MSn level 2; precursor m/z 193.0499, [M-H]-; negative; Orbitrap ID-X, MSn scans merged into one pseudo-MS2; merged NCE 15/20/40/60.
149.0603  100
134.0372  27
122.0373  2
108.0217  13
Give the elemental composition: C10H10O4
Elemental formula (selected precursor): C10H9O4-
Assigned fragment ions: 149.0603 C9H9O2-; 134.0372 C8H6O2-; 108.0217 C6H4O2-
Name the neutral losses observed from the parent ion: CO2 (carbon dioxide) to 149.0603
Total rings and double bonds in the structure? 6
Give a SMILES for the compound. O=C(O)C1COc2c(O)cccc2C1
